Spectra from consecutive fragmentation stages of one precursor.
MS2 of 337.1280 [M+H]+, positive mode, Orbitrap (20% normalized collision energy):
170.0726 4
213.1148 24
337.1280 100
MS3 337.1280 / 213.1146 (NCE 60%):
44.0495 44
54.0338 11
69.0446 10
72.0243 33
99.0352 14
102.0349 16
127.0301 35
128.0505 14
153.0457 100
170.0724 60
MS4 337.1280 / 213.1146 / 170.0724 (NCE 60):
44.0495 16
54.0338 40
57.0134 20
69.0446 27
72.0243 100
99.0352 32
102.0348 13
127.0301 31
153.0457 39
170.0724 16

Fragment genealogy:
C13H17F4N4O2+, minus C4H3F3O gives C9H14FN4O+, minus C2H5N gives C7H9FN3O+
formula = C13H16F4N4O2
smiles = Cc1nc(N2CCN(C(=O)CCC(F)(F)F)CC2)[nH]c(=O)c1F
